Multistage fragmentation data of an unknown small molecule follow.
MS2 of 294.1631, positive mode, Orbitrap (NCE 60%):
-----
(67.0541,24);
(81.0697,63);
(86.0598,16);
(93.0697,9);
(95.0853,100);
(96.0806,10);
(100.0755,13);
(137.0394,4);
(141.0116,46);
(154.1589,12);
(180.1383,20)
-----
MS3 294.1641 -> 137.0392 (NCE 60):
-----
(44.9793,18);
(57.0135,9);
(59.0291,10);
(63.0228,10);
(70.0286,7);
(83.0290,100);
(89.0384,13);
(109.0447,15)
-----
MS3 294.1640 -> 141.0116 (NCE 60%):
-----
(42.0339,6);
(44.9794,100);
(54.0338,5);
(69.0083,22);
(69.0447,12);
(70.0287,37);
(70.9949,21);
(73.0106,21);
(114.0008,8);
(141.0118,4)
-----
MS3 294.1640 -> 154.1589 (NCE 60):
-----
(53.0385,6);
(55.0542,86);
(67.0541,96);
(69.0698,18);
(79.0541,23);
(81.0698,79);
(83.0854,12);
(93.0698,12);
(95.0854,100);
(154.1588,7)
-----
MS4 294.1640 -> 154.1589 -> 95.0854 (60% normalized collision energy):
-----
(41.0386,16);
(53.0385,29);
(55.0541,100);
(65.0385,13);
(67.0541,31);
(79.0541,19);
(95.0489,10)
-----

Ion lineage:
C15H24N3OS+ -(C10H19N)-> C5H5N2OS+
C15H24N3OS+ -(C5H4N2OS)-> C10H20N+ -(C3H9N)-> C7H11+
{"adduct": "[M+H]+", "formula": "C15H23N3OS", "smiles": "Cc1csc(NC(=O)N2CCCC3(CCCCC3)C2)n1"}
